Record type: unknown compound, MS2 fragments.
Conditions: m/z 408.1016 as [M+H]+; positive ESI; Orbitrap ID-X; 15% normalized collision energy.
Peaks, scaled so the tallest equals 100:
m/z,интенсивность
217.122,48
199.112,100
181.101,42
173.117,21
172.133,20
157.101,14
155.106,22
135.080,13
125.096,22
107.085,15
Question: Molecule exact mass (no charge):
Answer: 407.0958
Question: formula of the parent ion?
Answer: C20H23ClNO4S+
Question: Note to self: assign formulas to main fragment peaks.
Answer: 217.122 C14H17O2+, 199.112 C14H15O+, 181.101 C14H13+, 135.080 C9H11O+
Question: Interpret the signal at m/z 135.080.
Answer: C9H11O+
Question: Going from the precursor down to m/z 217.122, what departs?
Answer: C6H6ClNO2S
Question: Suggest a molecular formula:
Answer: C20H22ClNO4S
Question: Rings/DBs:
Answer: 10
Question: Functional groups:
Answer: carboxylic acid, sulfonamide, benzene ring, aryl chloride
Question: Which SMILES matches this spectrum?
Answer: Cc1ccc2c(c1CCC(=O)O)CCC(NS(=O)(=O)c1ccc(Cl)cc1)C2
Question: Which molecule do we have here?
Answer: terutroban
